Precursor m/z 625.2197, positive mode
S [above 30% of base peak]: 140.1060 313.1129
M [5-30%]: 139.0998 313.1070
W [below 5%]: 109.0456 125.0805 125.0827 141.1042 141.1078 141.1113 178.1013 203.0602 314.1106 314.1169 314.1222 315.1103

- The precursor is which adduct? [2M+H]+
- Neutral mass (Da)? 312.1056
- So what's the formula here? C13H17FN4O2S
- Structure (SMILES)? Cc1cc(S(=O)(=O)Nc2nc(C(C)C)nn2C)ccc1F
- MS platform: Bruker timsTOF Pro 2
- Energy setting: 60 eV
- CCS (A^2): 240.6
